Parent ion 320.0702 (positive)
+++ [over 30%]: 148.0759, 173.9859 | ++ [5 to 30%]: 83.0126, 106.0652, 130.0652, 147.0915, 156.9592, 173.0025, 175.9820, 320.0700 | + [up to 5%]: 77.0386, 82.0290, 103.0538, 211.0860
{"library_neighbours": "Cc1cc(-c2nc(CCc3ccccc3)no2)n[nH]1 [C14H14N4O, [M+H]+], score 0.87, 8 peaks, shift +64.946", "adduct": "[M+H]+", "formula": "C14H13N3O4S", "precursor_ion": "C14H14N3O4S+", "rdbe": "10", "groups": "sulfonamide; benzene ring; furan", "smiles": "o1nc(CCc2ccccc2)nc1-c1coc(S(N)(=O)=O)c1", "instrument": "Bruker timsTOF Pro 2", "collision_energy": "stepped 20/40/60 eV", "ccs": "177.4"}
